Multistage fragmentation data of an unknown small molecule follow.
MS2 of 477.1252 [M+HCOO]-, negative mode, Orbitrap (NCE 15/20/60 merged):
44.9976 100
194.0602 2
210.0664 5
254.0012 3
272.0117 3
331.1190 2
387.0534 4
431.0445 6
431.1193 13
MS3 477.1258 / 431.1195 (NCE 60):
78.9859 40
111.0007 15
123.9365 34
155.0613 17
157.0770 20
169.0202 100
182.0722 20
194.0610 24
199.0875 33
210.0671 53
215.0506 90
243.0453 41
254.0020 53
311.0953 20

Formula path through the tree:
C23H26ClN2O5S-, minus CH2O2 gives C22H24ClN2O3S-
FORMULA: C22H25ClN2O3S
SMILES: CS(=O)(=O)N(Cc1ccccc1Cl)c1ccc(C(=O)NC2CC3CCC2C3)cc1
